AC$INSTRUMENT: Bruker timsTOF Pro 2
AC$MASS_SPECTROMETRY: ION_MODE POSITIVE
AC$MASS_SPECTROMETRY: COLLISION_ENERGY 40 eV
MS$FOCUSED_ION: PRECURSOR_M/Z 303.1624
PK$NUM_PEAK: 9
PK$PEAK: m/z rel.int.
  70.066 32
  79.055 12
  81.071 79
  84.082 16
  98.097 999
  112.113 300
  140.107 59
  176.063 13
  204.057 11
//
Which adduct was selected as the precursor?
[M+H]+
State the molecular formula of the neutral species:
C16H19FN4O
Resolved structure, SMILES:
CC1CCCCN1C(=O)Cn1cc(-c2ccccc2F)nn1
So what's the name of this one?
2-[4-(2-fluorophenyl)-1H-1,2,3-triazol-1-yl]-1-(2-methylpiperidin-1-yl)ethan-1-one
